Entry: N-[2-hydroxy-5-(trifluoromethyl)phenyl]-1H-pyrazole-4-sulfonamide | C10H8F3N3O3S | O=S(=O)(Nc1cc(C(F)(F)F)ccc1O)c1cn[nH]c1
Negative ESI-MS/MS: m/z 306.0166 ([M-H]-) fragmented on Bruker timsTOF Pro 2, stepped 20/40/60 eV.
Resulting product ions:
67.0304; 9
130.9924; 100
134.0046; 3
154.0116; 37
174.0175; 9
237.9793; 62
286.0106; 27
306.0178; 27
Ion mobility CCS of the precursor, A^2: 155.3
